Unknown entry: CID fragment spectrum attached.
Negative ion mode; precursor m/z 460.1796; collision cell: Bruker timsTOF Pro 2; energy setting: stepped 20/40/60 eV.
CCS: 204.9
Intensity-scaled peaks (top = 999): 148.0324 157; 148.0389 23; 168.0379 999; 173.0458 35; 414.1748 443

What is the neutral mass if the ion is [M+HCOO]-? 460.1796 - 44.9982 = 415.1814 Da.
formula_candidates=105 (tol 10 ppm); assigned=C21H23F2N5O2; error=-1.4 ppm; rdbe=12
Here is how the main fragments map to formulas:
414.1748 C21H22F2N5O2-, loss of formic acid from the adduct (CH2O2)
173.0458 C8H5N4O-, loss of C14H19F2NO3
168.0379 C7H4F2N3-, loss of C15H20N2O4
Portions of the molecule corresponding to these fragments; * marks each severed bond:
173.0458 *CNC(=O)c1ccc2nnc(*)n2c1
168.0379 *c1ccc2nnc(C(F)F)n2c1
Annotation: COc1cccc(C(CNC(=O)c2ccc3nnc(C(F)F)n3c2)N2CCCC2)c1, C21H23F2N5O2
Chiral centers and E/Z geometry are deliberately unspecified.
